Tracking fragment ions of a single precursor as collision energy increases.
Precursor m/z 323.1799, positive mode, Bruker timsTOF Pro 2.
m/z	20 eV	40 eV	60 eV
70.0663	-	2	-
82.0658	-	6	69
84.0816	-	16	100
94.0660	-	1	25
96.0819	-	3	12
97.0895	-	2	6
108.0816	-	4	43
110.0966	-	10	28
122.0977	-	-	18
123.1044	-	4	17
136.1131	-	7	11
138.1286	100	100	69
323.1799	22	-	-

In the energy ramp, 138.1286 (C9H16N+) starts as the base peak and 84.0816 (C5H10N+) ends as it.
{"adduct": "[M+H]+", "fragments": "138.1286 C9H16N+; 136.1131 C9H14N+; 123.1044 C8H13N+; 122.0977 C8H12N+; 110.0966 C7H12N+; 108.0816 C7H10N+; 96.0819 C6H10N+; 94.0660 C6H8N+", "formula": "C17H26N2O2S", "smiles": "C=C(C)CN1CCC(Nc2ccccc2S(=O)(=O)CC)CC1"}
